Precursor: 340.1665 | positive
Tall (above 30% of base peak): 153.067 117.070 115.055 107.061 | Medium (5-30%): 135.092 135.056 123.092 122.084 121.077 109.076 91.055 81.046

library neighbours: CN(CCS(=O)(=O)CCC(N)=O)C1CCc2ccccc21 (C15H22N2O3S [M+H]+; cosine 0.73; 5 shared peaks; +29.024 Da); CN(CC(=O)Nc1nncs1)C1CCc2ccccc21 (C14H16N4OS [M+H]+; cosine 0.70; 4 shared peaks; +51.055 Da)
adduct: [M+H]+
formula: C19H21N3O3
precursor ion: C19H22N3O3+
fragments: 153.067 C7H9N2O2+; 135.056 C7H7N2O+; 122.084 C7H10N2+; 121.077 C7H9N2+; 117.070 C9H9+; 115.055 C9H7+; 107.061 C6H7N2+; 91.055 C7H7+
rdbe: 11
groups: carboxylic acid; amide; benzene ring; pyrrolidine; imidazole
smiles: Cn1cncc1C1CN(C(=O)C2CCc3ccccc32)CC1C(=O)O
instrument: Bruker timsTOF Pro 2
collision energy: 60 eV
ccs: 178.7
